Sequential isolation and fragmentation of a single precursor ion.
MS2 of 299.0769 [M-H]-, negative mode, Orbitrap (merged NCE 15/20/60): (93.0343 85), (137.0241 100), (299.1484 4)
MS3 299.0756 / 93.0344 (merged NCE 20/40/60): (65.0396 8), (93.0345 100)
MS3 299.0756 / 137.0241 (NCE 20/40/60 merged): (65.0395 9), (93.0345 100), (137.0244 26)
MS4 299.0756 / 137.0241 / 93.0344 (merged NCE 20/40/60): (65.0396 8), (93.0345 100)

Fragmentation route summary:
C13H15O8-, minus C7H10O7 gives C6H5O-
C13H15O8-, minus C6H10O5 gives C7H5O3-, minus CO2 gives C6H5O-
1. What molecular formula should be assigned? C13H16O8
2. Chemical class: Organooxygen compounds / Carbohydrates and carbohydrate conjugates
3. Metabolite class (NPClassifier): Shikimates and Phenylpropanoids; Phenolic acids (C6-C1); Simple phenolic acids
4. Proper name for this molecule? 4-(beta-D-glucosyloxy)benzoic acid
5. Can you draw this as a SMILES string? O=C(O)c1ccc(OC2OC(CO)C(O)C(O)C2O)cc1
